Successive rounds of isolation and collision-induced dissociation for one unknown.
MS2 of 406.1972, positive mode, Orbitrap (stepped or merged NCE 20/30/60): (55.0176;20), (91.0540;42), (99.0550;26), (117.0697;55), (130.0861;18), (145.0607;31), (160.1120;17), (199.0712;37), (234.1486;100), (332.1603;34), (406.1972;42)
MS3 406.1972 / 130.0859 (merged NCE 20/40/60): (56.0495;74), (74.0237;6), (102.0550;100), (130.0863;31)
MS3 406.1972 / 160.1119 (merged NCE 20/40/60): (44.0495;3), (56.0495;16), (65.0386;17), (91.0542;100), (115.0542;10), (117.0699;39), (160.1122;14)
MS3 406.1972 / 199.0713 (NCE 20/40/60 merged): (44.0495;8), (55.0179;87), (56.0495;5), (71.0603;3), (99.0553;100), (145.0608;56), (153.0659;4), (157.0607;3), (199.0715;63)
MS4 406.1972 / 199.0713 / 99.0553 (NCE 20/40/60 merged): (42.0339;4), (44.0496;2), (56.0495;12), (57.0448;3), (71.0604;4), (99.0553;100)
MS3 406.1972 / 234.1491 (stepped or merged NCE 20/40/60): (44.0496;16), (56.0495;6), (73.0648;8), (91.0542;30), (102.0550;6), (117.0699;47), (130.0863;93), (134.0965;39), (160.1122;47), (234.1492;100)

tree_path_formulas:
C20H28N3O6+, minus C14H16N2O4 gives C6H12NO2+
C20H28N3O6+, minus C9H14N2O6 gives C11H14N+
C20H28N3O6+, minus C12H17NO2 gives C8H11N2O4+, minus C4H4O3 gives C4H7N2O+
C20H28N3O6+, minus C6H8N2O4 gives C14H20NO2+
- What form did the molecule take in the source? [M+H]+
- Molecular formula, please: C20H27N3O6
- Class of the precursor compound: Carboxylic acids and derivatives / Amino acids, peptides, and analogues
- Identify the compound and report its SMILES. CCOC(=O)C(CCc1ccccc1)NC(C)C(=O)N1C(=O)N(C)CC1C(=O)O
- Compound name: imidapril
